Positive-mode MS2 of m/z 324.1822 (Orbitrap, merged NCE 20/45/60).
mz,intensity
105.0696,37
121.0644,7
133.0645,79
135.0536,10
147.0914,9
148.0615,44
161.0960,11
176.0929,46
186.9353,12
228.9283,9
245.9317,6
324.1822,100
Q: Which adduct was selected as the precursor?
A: [M+H]+
Q: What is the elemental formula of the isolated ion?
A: C18H22N5O+
Q: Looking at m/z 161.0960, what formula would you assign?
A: C11H13O+
Q: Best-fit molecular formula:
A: C18H21N5O
Q: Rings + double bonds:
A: 11
Q: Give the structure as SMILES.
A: CCOc1ccc2c(c1)CCN(c1ncnc3c1ncn3CC)C2
